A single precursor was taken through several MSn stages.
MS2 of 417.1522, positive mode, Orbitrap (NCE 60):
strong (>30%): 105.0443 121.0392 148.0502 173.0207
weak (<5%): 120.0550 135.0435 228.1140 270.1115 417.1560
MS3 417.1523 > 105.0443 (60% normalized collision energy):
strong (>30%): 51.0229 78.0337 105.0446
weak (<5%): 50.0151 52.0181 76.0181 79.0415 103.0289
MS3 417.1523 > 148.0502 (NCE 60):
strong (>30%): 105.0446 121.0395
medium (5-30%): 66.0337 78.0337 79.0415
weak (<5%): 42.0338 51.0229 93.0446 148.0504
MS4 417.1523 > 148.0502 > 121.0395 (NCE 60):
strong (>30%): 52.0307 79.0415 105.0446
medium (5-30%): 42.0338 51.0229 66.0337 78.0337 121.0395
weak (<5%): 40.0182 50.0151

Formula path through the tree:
C21H20F3N4O2+ -(C14H14F3NO)-> C7H6N3O+ -(CHN)-> C6H5N2O+
- Which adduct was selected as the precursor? [M+H]+
- Which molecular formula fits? C21H19F3N4O2
- Structure, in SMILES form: O=C(NC1(c2nc(-c3ccncc3)no2)CCCCC1)c1ccc(C(F)(F)F)cc1
- So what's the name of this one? N-{1-[3-(pyridin-4-yl)-1,2,4-oxadiazol-5-yl]cyclohexyl}-4-(trifluoromethyl)benzamide
